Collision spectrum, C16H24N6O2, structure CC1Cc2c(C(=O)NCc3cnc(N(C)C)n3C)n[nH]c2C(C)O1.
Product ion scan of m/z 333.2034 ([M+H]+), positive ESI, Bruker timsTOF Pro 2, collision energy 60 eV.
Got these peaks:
+++ (above 30% of base peak): [95.061 / 124.088 / 126.103 / 135.056 / 138.103 / 139.101]
++ (5-30%): [94.053 / 111.080 / 112.087 / 155.130 / 179.082 / 181.109]
CCS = 188.3
